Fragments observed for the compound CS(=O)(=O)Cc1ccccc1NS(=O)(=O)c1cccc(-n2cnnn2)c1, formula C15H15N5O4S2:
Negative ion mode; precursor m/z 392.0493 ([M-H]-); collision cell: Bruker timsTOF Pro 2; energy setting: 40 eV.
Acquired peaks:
63.963;19%
78.986;59%
116.039;68%
117.046;42%
193.078;34%
218.073;100%
219.080;50%
220.089;86%
